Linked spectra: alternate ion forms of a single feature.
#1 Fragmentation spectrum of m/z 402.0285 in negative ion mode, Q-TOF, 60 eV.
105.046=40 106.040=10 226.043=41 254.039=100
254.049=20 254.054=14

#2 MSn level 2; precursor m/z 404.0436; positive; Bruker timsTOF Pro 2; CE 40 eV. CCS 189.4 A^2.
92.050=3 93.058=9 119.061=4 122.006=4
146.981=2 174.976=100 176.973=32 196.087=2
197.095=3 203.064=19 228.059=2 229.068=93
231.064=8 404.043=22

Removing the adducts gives 403.0358 from 402.0285 as [M-H]-; 403.0363 from 404.0436 as [M+H]+.
FORMULA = C19H12ClF2N3OS
FRAGMENTS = from the [M-H]- precursor, 254.054 C14H6F2N3-; 254.039 C13H8N3OS-
SMILES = Cc1ccn2c(NC(=O)c3cc(F)c(F)cc3Cl)c(-c3cccs3)nc2c1
